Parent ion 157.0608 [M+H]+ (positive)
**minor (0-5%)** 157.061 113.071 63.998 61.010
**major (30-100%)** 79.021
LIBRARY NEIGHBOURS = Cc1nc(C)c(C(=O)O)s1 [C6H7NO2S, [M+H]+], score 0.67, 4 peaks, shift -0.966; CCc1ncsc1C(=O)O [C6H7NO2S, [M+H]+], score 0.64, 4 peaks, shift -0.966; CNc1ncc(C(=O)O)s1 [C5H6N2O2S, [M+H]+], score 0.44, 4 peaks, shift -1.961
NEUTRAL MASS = 156.0535
FORMULA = C6H8N2O3
RDBE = 4
INSTRUMENT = Orbitrap ID-X
COLLISION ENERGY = 20% (normalized)
